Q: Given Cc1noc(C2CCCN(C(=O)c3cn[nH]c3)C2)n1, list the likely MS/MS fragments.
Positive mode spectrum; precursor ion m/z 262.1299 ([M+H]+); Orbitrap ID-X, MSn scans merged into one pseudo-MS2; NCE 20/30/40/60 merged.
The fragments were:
44.0494:6 53.0022:3 54.0338:4 55.0542:22 56.0494:4 67.0541:2 68.0129:4 69.0446:4 82.0650:14 83.0238:2 84.0806:11 95.0238:100 95.0603:4 112.0756:4 139.0865:29 151.0865:7 168.1131:100 194.0924:5 262.1296:33
